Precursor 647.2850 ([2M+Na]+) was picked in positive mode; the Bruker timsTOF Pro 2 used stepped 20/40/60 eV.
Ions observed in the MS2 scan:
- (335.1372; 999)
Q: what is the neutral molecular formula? C18H20N2O3
Assign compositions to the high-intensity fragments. 335.1372 C18H20N2NaO3+
